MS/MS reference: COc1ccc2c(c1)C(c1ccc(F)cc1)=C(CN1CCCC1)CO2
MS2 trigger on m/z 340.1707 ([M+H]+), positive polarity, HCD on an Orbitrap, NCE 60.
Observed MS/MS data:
109.0449:183[C7H6F+] 121.0649:205[C8H9O+] 123.0441:212[C7H7O2+] 133.0449:999[C9H6F+] 183.0608:186[C13H8F+] 208.0687:207[C15H9F+] 209.0765:427[C15H10F+] 226.0794:322[C15H11FO+]
